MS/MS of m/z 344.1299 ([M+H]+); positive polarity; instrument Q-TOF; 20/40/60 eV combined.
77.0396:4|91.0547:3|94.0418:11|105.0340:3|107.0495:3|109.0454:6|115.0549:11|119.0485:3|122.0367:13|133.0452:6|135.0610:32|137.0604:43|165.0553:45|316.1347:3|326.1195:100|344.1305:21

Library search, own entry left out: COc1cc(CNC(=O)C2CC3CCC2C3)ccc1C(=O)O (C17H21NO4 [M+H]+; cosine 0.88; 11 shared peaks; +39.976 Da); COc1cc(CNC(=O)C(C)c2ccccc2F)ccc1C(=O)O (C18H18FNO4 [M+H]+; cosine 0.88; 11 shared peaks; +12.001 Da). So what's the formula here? C19H18FNO4. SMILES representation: COc1cc(CNC(=O)C2(c3ccc(F)cc3)CC2)ccc1C(=O)O.
